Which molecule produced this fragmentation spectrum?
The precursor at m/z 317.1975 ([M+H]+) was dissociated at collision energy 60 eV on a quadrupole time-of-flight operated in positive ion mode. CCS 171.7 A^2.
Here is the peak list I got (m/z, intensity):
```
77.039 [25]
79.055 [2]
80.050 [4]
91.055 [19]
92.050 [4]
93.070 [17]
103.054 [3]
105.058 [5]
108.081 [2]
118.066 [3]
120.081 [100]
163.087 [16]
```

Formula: C17H24N4O2
Proposed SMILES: Cc1cc(C)c(CNC(=O)NCC2CC(=O)N(C3CC3)C2)cn1
